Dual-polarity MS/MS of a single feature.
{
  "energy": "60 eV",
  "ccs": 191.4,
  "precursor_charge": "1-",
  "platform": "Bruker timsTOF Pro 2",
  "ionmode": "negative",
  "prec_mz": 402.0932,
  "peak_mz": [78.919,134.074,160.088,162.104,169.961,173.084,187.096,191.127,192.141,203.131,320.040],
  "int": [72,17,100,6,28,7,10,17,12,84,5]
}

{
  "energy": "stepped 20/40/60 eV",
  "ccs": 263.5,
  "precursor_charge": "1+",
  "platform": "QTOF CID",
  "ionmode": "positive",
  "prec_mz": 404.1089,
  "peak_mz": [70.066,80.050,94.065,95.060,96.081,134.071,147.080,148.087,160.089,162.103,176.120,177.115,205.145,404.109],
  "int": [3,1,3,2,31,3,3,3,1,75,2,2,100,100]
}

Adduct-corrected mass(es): 403.1005 from 402.0932 as [M-H]-; 403.1016 from 404.1089 as [M+H]+.
Write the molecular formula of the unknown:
C18H22BrN5O
Peak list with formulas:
from the [M-H]- precursor, 203.131 C11H15N4-; 169.961 C6H5BrN-; 160.088 C9H10N3-; 134.074 C7H8N3-; 78.919 Br-
Name:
N-(4-bromophenyl)-2-[4-(5-cyclopropyl-1H-1,2,4-triazol-3-yl)piperidin-1-yl]acetamide
Suggested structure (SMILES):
O=C(CN1CCC(c2n[nH]c(C3CC3)n2)CC1)Nc1ccc(Br)cc1
